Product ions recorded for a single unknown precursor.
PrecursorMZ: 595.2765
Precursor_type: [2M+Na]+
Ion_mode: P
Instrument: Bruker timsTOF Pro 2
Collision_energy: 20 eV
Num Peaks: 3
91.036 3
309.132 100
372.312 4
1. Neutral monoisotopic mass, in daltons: 286.1430
2. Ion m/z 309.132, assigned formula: C15H18N4NaO2+
3. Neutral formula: C15H18N4O2
4. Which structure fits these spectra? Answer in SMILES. CC(C)c1nc(CNc2ccc3c(c2)C(=O)NCC3)no1
